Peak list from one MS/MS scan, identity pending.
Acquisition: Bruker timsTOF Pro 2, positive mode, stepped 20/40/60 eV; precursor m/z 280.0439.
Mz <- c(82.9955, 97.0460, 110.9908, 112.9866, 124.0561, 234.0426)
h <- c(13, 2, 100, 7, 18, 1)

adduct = [M+H]+
formula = C13H10FNO3S
smiles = O=C(NC(C(=O)O)c1ccccc1F)c1ccsc1
